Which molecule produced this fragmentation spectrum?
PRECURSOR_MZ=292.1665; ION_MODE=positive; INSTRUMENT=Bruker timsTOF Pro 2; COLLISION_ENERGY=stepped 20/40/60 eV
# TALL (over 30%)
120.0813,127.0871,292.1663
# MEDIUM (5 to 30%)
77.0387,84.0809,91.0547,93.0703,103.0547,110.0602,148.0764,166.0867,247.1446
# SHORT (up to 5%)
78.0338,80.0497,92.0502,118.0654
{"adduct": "[M+H]+", "fragments": "247.1446 C14H19N2O2+, 127.0871 C6H11N2O+, 120.0813 C8H10N+", "neutral_losses": "CH3NO (formamide (or NH3 + CO)) to 247.1446", "formula": "C15H21N3O3", "groups": "amide; alcohol; pyridine; piperidine", "name": "3-hydroxy-1-[5-(propan-2-yl)pyridine-2-carbonyl]piperidine-3-carboxamide", "smiles": "CC(C)c1ccc(C(=O)N2CCCC(O)(C(N)=O)C2)nc1"}
